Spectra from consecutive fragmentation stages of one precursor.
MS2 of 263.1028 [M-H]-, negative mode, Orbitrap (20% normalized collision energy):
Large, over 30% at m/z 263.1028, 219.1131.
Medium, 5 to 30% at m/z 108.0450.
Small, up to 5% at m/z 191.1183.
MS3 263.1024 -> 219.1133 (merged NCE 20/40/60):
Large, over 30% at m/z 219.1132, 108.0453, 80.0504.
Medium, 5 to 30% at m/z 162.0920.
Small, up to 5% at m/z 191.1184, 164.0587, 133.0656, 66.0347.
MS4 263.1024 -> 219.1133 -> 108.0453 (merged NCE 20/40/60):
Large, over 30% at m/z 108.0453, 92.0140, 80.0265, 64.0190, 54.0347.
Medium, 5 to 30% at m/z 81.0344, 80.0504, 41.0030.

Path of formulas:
C13H15N2O4- -(CO2)-> C12H15N2O2- -(C6H9NO)-> C6H6NO-
{"formula": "C13H16N2O4", "smiles": "OC(=O)C1CCN(C(=O)c2ccn(C)c(=O)c2)CC1"}
